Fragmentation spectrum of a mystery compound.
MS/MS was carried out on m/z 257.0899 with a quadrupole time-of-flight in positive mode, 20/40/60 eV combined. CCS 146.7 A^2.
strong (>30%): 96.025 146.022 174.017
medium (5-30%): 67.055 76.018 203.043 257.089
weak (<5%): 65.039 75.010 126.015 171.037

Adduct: [M+H-H2O]+
Neutral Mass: 274.0929
Precursor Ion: C12H12F3N2O+
Formula: C12H13F3N2O2
Groups: amide, alcohol, pyridine, trifluoromethyl
Smiles: C(F)(F)(F)c1ncccc1C(=O)NCC(O)C1CC1
